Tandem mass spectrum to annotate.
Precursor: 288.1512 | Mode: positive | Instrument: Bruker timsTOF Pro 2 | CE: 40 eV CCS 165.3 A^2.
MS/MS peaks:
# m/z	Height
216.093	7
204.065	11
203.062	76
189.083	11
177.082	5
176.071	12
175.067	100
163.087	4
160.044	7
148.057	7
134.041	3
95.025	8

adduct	[M+H]+
neutral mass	287.1434
formula	C16H18FN3O
rdbe	9
groups	amide; benzene ring; aryl fluoride
smiles	Cc1nc2cc(F)cc(C(=O)N(C)CC3CC3)c2nc1C
